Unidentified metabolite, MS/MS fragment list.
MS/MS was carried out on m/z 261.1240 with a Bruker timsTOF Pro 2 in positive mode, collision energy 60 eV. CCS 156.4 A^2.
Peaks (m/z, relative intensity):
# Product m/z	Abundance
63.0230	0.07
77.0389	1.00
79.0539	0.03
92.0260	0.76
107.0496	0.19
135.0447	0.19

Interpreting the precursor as [M+H]+ gives M = 261.1240 - 1.0073, i.e. 260.1167 Da.
18 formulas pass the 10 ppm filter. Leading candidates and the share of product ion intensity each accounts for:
C7H16N8OS -0.2 ppm, 100%
C11H17FN2O4 -2.0 ppm, 100%
C14H16N2O3 +2.4 ppm, 100%
C9H17ClN6O +5.7 ppm, 100%
Equal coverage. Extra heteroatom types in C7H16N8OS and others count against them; C14H16N2O3 stands (+2.4 ppm, RDBE 8).
Interpretation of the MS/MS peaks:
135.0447 C8H7O2+, loss of C6H10N2O; methylenedioxybenzyl or methoxybenzoyl
107.0496 C7H7O+, loss of C7H10N2O2
92.0260 C6H4O+, loss of C8H13N2O2
79.0539 C6H7+, loss of C8H10N2O3
77.0389 C6H5+, loss of C8H12N2O3; phenyl
63.0230 C5H3+, loss of C9H14N2O3
Annotation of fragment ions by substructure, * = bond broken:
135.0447 *C(=O)c1ccc(OC)cc1
107.0496 *c1ccc(OC)cc1
92.0260 *Oc1ccc(*)cc1
79.0539 *c1ccc(*)cc1
We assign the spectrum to 4-methoxy-N-methyl-N-[(5-methyl-1,2-oxazol-3-yl)methyl]benzamide, formula C14H16N2O3, SMILES c1(CN(C)C(=O)c2ccc(OC)cc2)cc(C)on1.
